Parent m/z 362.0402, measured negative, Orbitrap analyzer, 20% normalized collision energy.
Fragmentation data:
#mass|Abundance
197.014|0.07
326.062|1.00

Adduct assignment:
[M+Cl]-
Monoisotopic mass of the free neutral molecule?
327.0711
What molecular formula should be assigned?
C13H17N3O3S2
Functional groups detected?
amide; sulfonamide; thioether; benzene ring
Which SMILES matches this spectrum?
CCSC1=NCCN1S(=O)(=O)c1ccc(NC(C)=O)cc1
